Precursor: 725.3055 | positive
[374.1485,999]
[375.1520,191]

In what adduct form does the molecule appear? [2M+Na]+
Determine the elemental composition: C20H21N3O3
Annotated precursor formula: C40H42N6NaO6+
Top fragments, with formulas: 374.1485 C20H21N3NaO3+
MS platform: Bruker timsTOF Pro 2
Collision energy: 40 eV
Collision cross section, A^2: 260.9
